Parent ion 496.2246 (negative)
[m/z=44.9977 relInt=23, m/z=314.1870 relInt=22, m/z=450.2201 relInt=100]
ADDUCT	[M+HCOO]-
CANDIDATE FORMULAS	C29H29N3O2 (+0.9 ppm), C26H30FN3O3 (-1.6 ppm), C12H35FN9O4PS (+2.1 ppm), C17H37F3N3O3PS (+4.1 ppm), C18H31F2N5O6 (+4.8 ppm); 60 CHNOPSFCl formulas within 5 ppm
FORMULA	C26H30FN3O3
FRAGMENTS	450.2201 C26H29FN3O3-, 314.1870 C18H24N3O2-
NEUTRAL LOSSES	CH2O2 (formic acid from the adduct) to 450.2201
SMILES	O=C(NC(CN1CCCC1=O)c1ccccc1)C1CCCN(C(=O)Cc2ccc(F)cc2)C1
INSTRUMENT	Orbitrap ID-X
COLLISION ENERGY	15% (normalized)
